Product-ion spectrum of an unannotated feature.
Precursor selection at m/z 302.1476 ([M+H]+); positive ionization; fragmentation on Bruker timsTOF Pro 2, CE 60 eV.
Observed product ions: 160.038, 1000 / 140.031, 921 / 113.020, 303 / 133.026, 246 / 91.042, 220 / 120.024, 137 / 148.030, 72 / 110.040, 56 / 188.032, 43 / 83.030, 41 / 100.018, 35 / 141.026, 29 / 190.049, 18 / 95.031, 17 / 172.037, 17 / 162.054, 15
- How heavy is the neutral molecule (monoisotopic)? 301.1402
- formula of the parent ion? C14H19F3N3O+
- Assign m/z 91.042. C6H5N+
- Which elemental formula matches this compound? C14H18F3N3O
- Hydrogen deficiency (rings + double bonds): 6
- Output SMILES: Cc1ncc(C(F)(F)F)cc1C(=O)N1CC(C)C(CN)C1
- Identity: 1-{4-methyl-1-[2-methyl-5-(trifluoromethyl)pyridine-3-carbonyl]pyrrolidin-3-yl}methanamine
